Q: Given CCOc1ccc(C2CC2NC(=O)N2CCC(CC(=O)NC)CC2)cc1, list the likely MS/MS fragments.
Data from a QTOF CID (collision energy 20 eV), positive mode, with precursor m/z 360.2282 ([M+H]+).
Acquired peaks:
126.0919:49[C7H12NO+] 133.0655:7[C9H9O+] 135.0813:14[C9H11O+] 140.1076:12[C8H14NO+] 152.0716:4[C8H10NO2+] 157.1343:3[C8H17N2O+] 161.0971:35[C11H13O+] 183.1134:100[C9H15N2O2+] 360.2297:17[C20H30N3O3+]
Collision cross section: 195.5
